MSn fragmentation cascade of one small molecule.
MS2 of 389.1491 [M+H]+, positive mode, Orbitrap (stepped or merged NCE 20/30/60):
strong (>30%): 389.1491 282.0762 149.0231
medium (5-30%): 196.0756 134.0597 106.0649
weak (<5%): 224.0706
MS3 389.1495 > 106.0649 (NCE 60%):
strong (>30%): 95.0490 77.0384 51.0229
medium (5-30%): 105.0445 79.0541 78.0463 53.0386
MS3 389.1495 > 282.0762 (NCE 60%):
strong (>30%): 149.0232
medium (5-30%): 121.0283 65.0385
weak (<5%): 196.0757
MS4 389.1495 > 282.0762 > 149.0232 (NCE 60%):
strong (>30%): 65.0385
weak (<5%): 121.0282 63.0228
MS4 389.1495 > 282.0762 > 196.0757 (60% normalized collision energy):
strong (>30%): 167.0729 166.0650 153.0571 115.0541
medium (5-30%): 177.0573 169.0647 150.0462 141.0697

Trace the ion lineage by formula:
C23H21N2O4+ -(C16H13NO4)-> C7H8N+
C23H21N2O4+ -(C7H9N)-> C16H12NO4+ -(C8H7NO)-> C8H5O3+
C23H21N2O4+ -(C7H9N)-> C16H12NO4+ -(C3H2O3)-> C13H10NO+
{"formula": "C23H20N2O4", "smiles": "Cc1ccc(C(=O)N(C)c2ccccc2)cc1NC(=O)c1ccc2c(c1)OCO2"}
